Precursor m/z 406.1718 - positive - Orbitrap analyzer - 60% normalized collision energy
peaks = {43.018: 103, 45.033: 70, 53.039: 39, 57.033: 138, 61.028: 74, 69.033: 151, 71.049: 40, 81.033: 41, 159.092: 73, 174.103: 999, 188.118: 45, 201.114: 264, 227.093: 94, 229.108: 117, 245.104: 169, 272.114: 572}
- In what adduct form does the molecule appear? [M+H]+
- Exact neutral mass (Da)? 405.1648
- Formula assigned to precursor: C18H24N5O6+
- Assigned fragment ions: 272.114 C13H14N5O2+; 245.104 C12H13N4O2+; 229.108 C12H13N4O+; 69.033 C4H5O+; 57.033 C3H5O+
- Suggest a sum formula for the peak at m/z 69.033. C4H5O+
- Loss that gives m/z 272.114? C5H10O4
- Empirical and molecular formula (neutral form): C18H23N5O6
- Calculate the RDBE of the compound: 10
- What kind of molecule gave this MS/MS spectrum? Organoheterocyclic compounds / Pteridines and derivatives
- NP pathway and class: Alkaloids / Pseudoalkaloids / pteridine alkaloids
- Does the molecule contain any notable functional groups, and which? alcohol; aniline nitrogen; benzene ring; pyrimidine
- Compound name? Roseoflavin
- What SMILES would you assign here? Cc1cc2nc3c(=O)[nH]c(=O)nc-3n(CC(O)C(O)C(O)CO)c2cc1N(C)C
